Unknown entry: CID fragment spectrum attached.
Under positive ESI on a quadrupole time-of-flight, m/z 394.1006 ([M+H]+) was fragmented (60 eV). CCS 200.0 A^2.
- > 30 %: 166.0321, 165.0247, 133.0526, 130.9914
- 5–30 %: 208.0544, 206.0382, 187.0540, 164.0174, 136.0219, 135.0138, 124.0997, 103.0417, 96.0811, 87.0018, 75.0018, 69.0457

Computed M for [M+H]+: 394.1006 - 1.0073 = 393.0933
We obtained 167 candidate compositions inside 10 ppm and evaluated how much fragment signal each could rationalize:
C16H16F5N3OS -0.3 ppm, 98%
C16H19N5O3S2 +1.0 ppm, 98%
C13H20FN5O4S2 -1.9 ppm, 98%
C15H21ClFN3O4S +2.0 ppm, 98%
C11H14F3N9O2S -2.6 ppm, 98%
Equal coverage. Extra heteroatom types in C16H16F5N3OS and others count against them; C16H19N5O3S2 stands (+1.0 ppm, RDBE 10).
My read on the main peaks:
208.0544 C9H10N3OS+, loss of C7H10N2O2S
206.0382 C9H8N3OS+, loss of C7H12N2O2S
130.9914 C3H3N2O2S+, loss of C13H17N3OS
124.0997 C7H12N2+, loss of C9H8N3O3S2
87.0018 C2H3N2S+, loss of C14H17N3O3S
69.0457 C3H5N2+, loss of C13H15N3O3S2
This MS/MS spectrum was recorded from S(=O)(=O)(Nc1nc(-c2cccc(OC)c2)ns1)c1cn(CC(C)C)cn1, which has the formula C16H19N5O3S2.
